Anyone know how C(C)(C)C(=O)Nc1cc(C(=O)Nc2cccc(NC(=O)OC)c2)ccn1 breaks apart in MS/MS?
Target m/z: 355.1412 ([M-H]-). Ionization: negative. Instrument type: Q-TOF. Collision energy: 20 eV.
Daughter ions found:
Tall at m/z 323.1154 [C17H15N4O3-],355.1413 [C18H19N4O4-].
Medium at m/z 253.0742 [C13H9N4O2-],285.1000 [C14H13N4O3-].
Collision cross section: 196.9
